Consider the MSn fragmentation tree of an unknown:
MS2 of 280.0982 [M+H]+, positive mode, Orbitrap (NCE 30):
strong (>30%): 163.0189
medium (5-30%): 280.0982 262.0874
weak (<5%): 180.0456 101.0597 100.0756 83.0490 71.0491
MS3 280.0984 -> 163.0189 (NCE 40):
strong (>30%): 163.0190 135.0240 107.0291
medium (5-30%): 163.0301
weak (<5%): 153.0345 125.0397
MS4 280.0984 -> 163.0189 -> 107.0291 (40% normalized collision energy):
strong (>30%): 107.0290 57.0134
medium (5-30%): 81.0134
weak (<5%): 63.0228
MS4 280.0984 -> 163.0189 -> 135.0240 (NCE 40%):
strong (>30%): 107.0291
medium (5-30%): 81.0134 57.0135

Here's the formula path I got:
C14H15FNO4+ -(C5H11NO2)-> C9H4FO2+ -(C2O2)-> C7H4F+
C14H15FNO4+ -(C5H11NO2)-> C9H4FO2+ -(CO)-> C8H4FO+
1. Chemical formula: C14H14FNO4
2. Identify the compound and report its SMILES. O=C(NC1(CO)CCOC1)c1cc(F)cc2ccoc12
